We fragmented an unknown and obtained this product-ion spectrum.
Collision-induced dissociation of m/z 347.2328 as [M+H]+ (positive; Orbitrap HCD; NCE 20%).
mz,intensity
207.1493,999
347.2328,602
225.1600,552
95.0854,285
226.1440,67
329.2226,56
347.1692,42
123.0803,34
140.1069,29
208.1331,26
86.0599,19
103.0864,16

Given [M+H]+, one obtains M = 347.2328 - 1.0073 = 346.2255 Da.
Note: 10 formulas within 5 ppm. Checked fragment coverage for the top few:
C20H30N2O3 -0.3 ppm, 100%
C13H30N8OS -2.3 ppm, 99%
C14H31N6O2P +2.6 ppm, 97%
C13H27FN8O2 +4.1 ppm, 94%
Tied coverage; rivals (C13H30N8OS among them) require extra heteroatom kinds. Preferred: C20H30N2O3, -0.3 ppm, RDBE 7.
Reading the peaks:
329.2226 C20H29N2O2+, loss of water (H2O)
225.1600 C12H21N2O2+, loss of C8H10O
207.1493 C12H19N2O+, loss of C8H12O2
123.0803 C8H11O+, loss of C12H20N2O2
95.0854 C7H11+, loss of C13H20N2O3
Confirmed: C1C=CCCC(C(=O)NC2COCC2NC(=O)C2CCC=CCC2)C1 (C20H30N2O3).
